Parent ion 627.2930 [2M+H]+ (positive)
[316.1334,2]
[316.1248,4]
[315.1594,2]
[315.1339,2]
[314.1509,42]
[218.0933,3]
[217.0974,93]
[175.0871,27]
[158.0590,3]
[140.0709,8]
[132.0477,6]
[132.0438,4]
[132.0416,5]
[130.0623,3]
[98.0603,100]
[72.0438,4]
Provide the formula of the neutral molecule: C17H19N3O3
Main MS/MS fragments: 314.1509 C17H20N3O3+, 217.0974 C12H13N2O2+, 175.0871 C10H11N2O+, 140.0709 C7H10NO2+, 98.0603 C5H8NO+
Q: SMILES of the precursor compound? N#Cc1ccc(OC2CN(C(=O)CC3CCCC(=O)N3)C2)cc1
Instrument: Bruker timsTOF Pro 2
Collision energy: 60 eV
CCS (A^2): 249.5
